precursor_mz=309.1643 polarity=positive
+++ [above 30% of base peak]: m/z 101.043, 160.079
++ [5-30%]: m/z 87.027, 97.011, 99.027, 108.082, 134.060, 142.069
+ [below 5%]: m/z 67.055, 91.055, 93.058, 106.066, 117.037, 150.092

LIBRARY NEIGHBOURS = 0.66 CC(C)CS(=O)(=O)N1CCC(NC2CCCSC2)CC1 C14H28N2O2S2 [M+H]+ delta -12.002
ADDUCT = [M+H]+
FORMULA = C16H24N2O2S
PRECURSOR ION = C16H25N2O2S+
SMILES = Cc1cccc(NC(=O)CC(C)NCC2(O)CCSC2)c1
NAME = 3-{[(3-hydroxythiolan-3-yl)methyl]amino}-N-(3-methylphenyl)butanamide
INSTRUMENT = Bruker timsTOF Pro 2
COLLISION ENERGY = 40 eV
CCS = 181.5
